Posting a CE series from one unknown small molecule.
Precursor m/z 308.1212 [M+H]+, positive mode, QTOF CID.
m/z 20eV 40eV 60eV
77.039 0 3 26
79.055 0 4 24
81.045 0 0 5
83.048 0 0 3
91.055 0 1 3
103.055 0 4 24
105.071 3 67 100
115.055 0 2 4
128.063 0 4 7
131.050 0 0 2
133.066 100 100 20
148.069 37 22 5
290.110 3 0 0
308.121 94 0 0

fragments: 148.069 C5H8F2N3+; 79.055 C6H7+; 77.039 C6H5+
formula: C15H15F2N3O2
smiles: O=C(Nc1ccn(CC(F)F)n1)C1CCOc2ccccc21
name: N-[1-(2,2-difluoroethyl)-1H-pyrazol-3-yl]-3,4-dihydro-2H-1-benzopyran-4-carboxamide
